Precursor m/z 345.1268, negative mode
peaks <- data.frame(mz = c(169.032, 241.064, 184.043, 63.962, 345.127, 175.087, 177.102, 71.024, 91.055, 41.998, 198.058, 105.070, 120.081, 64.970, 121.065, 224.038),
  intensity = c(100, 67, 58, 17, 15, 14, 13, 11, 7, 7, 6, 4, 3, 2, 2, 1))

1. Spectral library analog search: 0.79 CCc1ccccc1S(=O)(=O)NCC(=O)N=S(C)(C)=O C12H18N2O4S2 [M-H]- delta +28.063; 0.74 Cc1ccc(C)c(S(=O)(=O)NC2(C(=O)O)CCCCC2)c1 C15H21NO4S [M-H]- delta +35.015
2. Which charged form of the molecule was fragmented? [M-H]-
3. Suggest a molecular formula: C18H22N2O3S
4. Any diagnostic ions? 41.998 = cyanate
5. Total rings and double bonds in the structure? 9
6. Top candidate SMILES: Cc1ccc(C)c(S(=O)(=O)NCC(=O)NCCc2ccccc2)c1
7. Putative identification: 2-(2,5-dimethylphenylsulfonamido)-N-phenethylacetamide
8. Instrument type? Orbitrap ID-X
9. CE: NCE 45%
